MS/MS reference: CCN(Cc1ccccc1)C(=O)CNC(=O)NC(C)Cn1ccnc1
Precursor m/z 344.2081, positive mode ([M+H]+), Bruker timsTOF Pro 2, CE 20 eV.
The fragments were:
136.1125 4
141.0663 6
152.0825 12
193.1341 4
276.1711 100
344.2087 46
